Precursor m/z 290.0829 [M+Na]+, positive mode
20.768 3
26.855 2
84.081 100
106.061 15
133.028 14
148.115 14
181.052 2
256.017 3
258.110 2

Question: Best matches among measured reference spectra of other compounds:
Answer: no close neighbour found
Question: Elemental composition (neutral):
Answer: C13H17NO3S
Question: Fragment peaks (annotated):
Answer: 106.061 C5H9NNa+; 84.081 C5H10N+
Question: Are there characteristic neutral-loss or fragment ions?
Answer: 84.081 = tetrahydropyridinium (piperidine type)
Question: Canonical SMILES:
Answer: Cc1cc(C(=O)N2CCCCC2C(=O)O)sc1C
Question: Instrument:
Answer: Bruker timsTOF Pro 2
Question: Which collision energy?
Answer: 40 eV
Question: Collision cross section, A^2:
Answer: 173.1
